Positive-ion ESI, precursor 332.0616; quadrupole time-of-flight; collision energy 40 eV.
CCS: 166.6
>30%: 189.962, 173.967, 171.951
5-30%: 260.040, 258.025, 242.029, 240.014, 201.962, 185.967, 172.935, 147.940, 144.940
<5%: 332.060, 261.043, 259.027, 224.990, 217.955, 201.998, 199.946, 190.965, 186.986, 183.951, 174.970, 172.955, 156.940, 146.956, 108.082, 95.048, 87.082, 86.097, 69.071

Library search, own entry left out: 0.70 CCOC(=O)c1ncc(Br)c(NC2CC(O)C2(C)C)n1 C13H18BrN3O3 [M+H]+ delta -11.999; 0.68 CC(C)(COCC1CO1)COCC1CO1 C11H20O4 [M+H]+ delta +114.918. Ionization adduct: [M+H]+. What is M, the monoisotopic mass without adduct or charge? 331.0532. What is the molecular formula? C12H18BrN3O3. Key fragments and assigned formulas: 189.962 C4H5BrN3O+, 173.967 C4H5BrN3+, 171.951 C4H3BrN3+. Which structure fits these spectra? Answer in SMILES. CCOC(=O)c1ncc(Br)c(NCC(C)(C)CO)n1.
